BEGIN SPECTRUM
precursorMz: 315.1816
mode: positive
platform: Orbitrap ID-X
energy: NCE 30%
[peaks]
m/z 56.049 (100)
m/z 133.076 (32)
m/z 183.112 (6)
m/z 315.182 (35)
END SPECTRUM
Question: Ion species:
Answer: [M+H]+
Question: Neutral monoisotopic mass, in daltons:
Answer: 314.1743
Question: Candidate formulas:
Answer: C17H22N4O2 (+0.2 ppm), C17H30OS2 (+1.6 ppm), C9H26N6O4S (+2.2 ppm); 14 CHNOPSFCl formulas within 5 ppm
Question: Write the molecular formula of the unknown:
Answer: C17H22N4O2
Question: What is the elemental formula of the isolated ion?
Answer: C17H23N4O2+
Question: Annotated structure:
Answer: Cc1nc2ccccc2n1C1CN(C(=O)NCC2CCCO2)C1
